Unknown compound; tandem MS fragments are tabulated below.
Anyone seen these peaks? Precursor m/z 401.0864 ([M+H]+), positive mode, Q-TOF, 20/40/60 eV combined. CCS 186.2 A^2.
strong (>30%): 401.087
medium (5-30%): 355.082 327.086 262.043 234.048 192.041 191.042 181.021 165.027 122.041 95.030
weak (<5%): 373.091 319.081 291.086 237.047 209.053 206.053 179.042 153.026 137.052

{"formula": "C19H11F3N4O3", "rdbe": "15", "smiles": "O=C(O)CCc1nc2cc(F)c(F)cc2c2nc(=O)c(-c3ccc(F)cc3)nn12"}
